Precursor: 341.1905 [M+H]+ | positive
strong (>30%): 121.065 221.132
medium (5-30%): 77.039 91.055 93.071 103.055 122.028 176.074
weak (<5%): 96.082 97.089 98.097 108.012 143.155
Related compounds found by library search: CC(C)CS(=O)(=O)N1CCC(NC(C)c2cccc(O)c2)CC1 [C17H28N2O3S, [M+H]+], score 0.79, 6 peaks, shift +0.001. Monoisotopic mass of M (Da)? 340.1821. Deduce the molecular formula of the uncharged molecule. C17H28N2O3S. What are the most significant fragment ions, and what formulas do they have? 176.074 C7H14NO2S+; 122.028 C3H8NO2S+; 121.065 C8H9O+. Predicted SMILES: C1CCN(S(C)(=O)=O)CC1CN(CC)C(C)c1cccc(O)c1. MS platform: Bruker timsTOF Pro 2. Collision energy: 40 eV. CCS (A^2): 176.3.
